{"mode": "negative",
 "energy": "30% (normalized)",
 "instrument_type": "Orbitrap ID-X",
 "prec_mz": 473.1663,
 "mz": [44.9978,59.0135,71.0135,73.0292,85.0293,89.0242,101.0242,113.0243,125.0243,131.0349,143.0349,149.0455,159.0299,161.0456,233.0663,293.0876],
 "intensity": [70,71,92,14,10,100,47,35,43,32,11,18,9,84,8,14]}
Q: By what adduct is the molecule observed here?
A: [M+HCOO]-
Q: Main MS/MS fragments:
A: 161.0456 C6H9O5-, 125.0243 C6H5O3-, 113.0243 C5H5O3-, 101.0242 C4H5O3-, 89.0242 C3H5O3-, 71.0135 C3H3O2-, 59.0135 C2H3O2-, 44.9978 CHO2-
Q: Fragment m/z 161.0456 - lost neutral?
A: C15H20O7
Q: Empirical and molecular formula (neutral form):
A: C20H28O10
Q: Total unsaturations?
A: 7
Q: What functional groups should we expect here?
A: alcohol, glycoside, benzene ring
Q: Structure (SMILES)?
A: C1(O)C(CO)OC(OCC2OC(OCC=Cc3ccccc3)C(O)C(O)C2O)C1O
Q: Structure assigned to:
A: Rosarin
